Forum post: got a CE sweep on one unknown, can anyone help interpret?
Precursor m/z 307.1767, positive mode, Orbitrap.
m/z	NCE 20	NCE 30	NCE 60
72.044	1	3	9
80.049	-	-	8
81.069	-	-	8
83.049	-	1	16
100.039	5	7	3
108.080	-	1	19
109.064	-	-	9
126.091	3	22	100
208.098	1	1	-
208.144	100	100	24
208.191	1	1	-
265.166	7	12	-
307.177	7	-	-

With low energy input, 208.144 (C11H18N3O+) is the prominent product ion; with high energy input, 126.091 (C7H12NO+) is.
ADDUCT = [M+H]+
FORMULA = C15H22N4O3
SMILES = CC(=O)NCC(=O)N1CCCC(Cc2nc(C3CC3)no2)C1
